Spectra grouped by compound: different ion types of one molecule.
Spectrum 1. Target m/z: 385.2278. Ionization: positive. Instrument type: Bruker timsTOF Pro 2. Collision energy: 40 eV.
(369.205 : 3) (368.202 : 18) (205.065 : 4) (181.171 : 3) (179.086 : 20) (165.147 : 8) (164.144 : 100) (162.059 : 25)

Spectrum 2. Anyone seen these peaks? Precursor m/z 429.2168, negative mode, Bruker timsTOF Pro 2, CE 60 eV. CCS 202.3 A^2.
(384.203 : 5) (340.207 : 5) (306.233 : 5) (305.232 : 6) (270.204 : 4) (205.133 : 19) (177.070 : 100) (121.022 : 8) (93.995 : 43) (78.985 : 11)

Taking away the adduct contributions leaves 384.2205 from 385.2278 as [M+H]+, 384.2186 from 429.2168 as [M+HCOO]-.
Q: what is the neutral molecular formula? C18H32N4O3S
What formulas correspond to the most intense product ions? from the [M+H]+ precursor, 368.202 C18H30N3O3S+; 181.171 C11H21N2+; 164.144 C11H18N+; 162.059 C6H12NO2S+
Best-matching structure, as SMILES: CS(=O)(=O)N1CCCC(NC(=O)NCC2(N)C3CC4CC(C3)CC2C4)C1
